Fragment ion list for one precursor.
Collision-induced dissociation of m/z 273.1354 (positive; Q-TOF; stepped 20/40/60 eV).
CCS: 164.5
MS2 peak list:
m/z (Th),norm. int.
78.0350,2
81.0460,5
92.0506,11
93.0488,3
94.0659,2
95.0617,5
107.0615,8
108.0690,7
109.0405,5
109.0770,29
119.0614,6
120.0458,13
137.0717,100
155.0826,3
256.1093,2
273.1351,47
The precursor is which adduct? [M+H]+. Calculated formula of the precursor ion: C14H17N4O2+. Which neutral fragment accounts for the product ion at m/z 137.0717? C7H8N2O. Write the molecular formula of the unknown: C14H16N4O2. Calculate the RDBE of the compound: 9. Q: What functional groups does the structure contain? amide; pyridine; imidazole. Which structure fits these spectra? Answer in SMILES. Cc1cnccc1C(=O)NC1(c2ncc[nH]2)CCOC1. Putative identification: N-[3-(1H-imidazol-2-yl)oxolan-3-yl]-3-methylpyridine-4-carboxamide.
